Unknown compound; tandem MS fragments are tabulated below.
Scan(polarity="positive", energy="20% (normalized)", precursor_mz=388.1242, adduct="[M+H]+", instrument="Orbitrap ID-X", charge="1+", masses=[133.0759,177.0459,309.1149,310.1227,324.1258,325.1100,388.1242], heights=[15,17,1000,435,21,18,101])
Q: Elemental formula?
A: C18H18FN5O2S
Q: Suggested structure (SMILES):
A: n1c(Nc2cccc(CS(C)(=N)=O)c2)ncnc1-c1ccc(F)cc1OC
Q: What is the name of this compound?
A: Atuveciclib
